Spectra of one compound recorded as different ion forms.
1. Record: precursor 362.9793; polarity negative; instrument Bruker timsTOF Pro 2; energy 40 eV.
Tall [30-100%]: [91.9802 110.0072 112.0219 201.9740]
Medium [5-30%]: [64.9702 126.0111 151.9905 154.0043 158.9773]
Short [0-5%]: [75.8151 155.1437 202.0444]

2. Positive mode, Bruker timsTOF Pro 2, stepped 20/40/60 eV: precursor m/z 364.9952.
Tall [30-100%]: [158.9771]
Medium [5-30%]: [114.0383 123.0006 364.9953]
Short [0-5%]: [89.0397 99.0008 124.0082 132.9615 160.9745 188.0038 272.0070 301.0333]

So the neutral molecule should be 363.9866 from 362.9793 as [M-H]-; 363.9879 from 364.9952 as [M+H]+.
Identify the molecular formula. C13H14Cl2N2O2S2. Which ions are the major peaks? from the [M+H]+ precursor, 123.0006 C5H3N2S+, 114.0383 C5H8NS+. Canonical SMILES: Cc1cnc(CCNS(=O)(=O)Cc2ccc(Cl)cc2Cl)s1.
